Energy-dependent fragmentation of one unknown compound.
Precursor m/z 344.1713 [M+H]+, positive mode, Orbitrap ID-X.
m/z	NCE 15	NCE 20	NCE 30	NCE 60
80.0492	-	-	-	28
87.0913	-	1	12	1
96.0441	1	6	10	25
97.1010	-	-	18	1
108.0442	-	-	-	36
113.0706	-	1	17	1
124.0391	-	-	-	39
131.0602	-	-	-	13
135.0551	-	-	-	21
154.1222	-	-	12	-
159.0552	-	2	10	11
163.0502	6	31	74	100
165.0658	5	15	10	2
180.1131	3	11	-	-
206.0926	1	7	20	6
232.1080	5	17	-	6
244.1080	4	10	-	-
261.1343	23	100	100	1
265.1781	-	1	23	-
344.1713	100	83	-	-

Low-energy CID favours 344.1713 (C17H22N5O3+), whereas high-energy CID favours 163.0502 (C8H7N2O2+).
{"fragments": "261.1343 C13H17N4O2+; 244.1080 C13H14N3O2+; 232.1080 C12H14N3O2+; 206.0926 C10H12N3O2+; 180.1131 C9H14N3O+; 165.0658 C8H9N2O2+; 163.0502 C8H7N2O2+; 159.0552 C9H7N2O+", "formula": "C17H21N5O3", "smiles": "o1nc(C)cc1CN1CCN(C(=O)c2ccc(C(=O)NC)nc2)CC1"}
